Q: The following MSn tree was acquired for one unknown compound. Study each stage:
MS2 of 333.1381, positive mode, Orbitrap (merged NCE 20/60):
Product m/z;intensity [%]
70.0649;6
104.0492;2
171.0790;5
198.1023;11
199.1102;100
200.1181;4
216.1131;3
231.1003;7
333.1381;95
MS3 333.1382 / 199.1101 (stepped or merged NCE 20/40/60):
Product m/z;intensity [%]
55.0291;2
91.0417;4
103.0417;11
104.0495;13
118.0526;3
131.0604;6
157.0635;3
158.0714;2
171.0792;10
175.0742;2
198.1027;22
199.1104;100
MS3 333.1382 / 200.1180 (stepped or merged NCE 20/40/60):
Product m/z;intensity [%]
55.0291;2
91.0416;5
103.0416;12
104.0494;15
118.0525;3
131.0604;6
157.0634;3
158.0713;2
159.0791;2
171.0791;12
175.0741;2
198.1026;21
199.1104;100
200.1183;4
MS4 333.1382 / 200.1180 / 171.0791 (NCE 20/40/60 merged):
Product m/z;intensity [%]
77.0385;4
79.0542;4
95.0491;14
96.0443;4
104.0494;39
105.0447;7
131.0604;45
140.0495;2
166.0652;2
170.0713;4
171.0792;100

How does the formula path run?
C16H21N4O2S+, minus C4H8NO2S gives C12H13N3+
C16H21N4O2S+, minus C4H7NO2S gives C12H14N3+, minus C2H5 gives C10H9N3+
State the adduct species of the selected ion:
[M+H]+
Molecular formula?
C16H20N4O2S
What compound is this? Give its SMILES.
O=S(=O)(c1cccc(-c2nnc3n2CCCC3)c1)N1CCCC1
